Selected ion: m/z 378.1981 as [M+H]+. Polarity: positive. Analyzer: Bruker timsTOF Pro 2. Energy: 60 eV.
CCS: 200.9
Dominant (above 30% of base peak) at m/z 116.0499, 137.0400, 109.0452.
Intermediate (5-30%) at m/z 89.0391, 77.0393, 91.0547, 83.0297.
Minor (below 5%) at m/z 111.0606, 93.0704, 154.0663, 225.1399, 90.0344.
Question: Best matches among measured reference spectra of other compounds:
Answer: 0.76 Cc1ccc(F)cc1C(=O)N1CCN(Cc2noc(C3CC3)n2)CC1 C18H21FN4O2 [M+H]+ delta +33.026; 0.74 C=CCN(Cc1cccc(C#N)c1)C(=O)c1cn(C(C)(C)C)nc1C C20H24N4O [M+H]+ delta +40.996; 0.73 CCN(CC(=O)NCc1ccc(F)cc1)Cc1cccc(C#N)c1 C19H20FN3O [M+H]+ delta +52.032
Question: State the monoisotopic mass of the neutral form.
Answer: 377.1903
Question: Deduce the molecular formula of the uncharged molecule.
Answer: C23H24FN3O
Question: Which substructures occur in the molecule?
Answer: amide; tertiary amine; nitrile; benzene ring; piperidine; pyrrolidine; aryl fluoride
Question: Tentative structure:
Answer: Cc1cc(F)ccc1C(=O)NC1CC2CCC(C1)N2Cc1ccc(C#N)cc1
